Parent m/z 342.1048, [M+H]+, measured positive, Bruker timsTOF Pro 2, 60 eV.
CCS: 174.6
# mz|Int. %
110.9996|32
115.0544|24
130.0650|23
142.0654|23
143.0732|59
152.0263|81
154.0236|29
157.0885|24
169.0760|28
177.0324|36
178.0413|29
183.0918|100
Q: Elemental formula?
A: C15H20ClN3O2S
Q: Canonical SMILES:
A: Cc1nn(-c2ccc(Cl)cc2)c(C)c1CNCCS(C)(=O)=O
